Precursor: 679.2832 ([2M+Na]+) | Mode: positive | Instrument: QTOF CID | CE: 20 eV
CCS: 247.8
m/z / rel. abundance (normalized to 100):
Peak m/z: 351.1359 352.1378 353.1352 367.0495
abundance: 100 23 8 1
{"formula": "C15H24N2O4S"}
